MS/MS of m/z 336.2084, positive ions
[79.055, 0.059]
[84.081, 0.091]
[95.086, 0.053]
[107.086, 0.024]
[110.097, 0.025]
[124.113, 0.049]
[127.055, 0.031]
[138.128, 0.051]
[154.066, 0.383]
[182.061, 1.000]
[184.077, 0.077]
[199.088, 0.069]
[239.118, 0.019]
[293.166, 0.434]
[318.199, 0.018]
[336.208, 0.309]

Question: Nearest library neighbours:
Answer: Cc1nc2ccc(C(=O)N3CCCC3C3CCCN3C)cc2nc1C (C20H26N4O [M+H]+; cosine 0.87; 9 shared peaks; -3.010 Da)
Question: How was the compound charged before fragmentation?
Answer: [M+H]+
Question: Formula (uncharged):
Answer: C21H25N3O
Question: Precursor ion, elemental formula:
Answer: C21H26N3O+
Question: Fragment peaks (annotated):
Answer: 293.166 C19H21N2O+; 199.088 C12H11N2O+; 184.077 C12H10NO+; 182.061 C12H8NO+; 154.066 C11H8N+; 95.086 C7H11+; 84.081 C5H10N+; 79.055 C6H7+
Question: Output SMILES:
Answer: CN1CCCC1C1CCCN1C(=O)c1cncc(-c2ccccc2)c1
Question: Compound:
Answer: 1-methyl-1'-(5-phenylpyridine-3-carbonyl)-2,2'-bipyrrolidine
Question: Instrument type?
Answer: Bruker timsTOF Pro 2
Question: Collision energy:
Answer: 40 eV
